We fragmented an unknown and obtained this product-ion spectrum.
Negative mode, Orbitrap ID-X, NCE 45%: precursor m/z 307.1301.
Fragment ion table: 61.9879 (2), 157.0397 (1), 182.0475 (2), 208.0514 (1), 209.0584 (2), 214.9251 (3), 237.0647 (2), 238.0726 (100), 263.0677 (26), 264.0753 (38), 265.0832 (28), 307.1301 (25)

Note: [M-H]- assumed; M = 307.1301 + 1.0073 = 308.1374 Da.
Against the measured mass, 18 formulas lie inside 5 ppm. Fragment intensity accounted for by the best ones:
C12H21FN2O6 -3.2 ppm, 96%
C16H16N6O -3.8 ppm, 96%
C8H18ClFN10 -4.8 ppm, 96%
Fragment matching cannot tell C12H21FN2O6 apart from C16H16N6O; the correct formula is C16H16N6O (-3.8 ppm, RDBE 12).
Consistent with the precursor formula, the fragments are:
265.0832 C13H9N6O-, loss of propene (C3H6)
264.0753 C13H8N6O-, loss of C3H7
263.0677 C13H7N6O-, loss of C3H8
Fragmentation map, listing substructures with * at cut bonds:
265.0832 *n1nc(-c2cc3cc(O)ccc3[nH]2)c2c(N)ncnc21
264.0753 *n1nc(-c2cc3cc(O)ccc3[nH]2)c2c(N)ncnc21
263.0677 *n1nc(-c2cc3cc(O)ccc3[nH]2)c2c(N)ncnc21
Verdict: c1cc(O)cc2cc(-c3nn(C(C)C)c4ncnc(N)c34)[nH]c12 (formula C16H16N6O).
